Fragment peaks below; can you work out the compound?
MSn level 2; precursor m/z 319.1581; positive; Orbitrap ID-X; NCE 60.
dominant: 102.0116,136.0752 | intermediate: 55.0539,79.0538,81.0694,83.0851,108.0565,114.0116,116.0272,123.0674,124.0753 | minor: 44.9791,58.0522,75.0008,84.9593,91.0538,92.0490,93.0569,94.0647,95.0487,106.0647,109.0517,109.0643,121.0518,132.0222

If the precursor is [M+H]+, then M = 319.1581 - 1.0073 = 318.1508 Da.
Searched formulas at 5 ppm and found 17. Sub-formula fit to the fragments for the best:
C14H24FN2O3P -0.1 ppm, 73%
C13H20F2N4O3 +1.5 ppm, 76%
C16H22N4OS -1.9 ppm, 99%
C18H23ClN2O +2.9 ppm, 73%
C17H23N2O2P +3.5 ppm, 73%
Highest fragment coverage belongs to C16H22N4OS, which deviates by -1.9 ppm and has RDBE 8.
How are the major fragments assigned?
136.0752 C8H10NO+, loss of C8H13N3S
124.0753 C7H10NO+, loss of C9H13N3S
116.0272 C3H6N3S+, loss of C13H17NO
114.0116 C3H4N3S+, loss of C13H19NO
102.0116 C2H4N3S+, loss of C14H19NO
83.0851 C6H11+, loss of C10H12N4OS
81.0694 C6H9+, loss of C10H14N4OS
79.0538 C6H7+, loss of C10H16N4OS
55.0539 C4H7+, loss of C12H16N4OS
Give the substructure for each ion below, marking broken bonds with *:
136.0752 *CNc1cccc(OC)c1
124.0753 *Nc1cccc(OC)c1
116.0272 *Cc1n[nH]c(=S)n1*
114.0116 *Cc1n[nH]c(=S)n1*
These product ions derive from COc1cccc(NCc2n[nH]c(=S)n2C2CCCCC2)c1, molecular formula C16H22N4OS.
